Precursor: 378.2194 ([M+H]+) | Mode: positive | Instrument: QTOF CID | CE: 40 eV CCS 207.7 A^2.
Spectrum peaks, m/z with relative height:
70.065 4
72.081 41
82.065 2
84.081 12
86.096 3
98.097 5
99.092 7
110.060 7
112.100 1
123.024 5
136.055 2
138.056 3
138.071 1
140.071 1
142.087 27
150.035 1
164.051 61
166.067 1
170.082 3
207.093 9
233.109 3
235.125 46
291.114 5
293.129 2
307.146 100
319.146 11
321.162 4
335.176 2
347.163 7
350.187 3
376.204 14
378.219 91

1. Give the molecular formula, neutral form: C20H28FN3O3
2. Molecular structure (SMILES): CCN1CCN(c2ccc(C(=O)N3CCC(C(=O)OC)CC3)cc2F)CC1
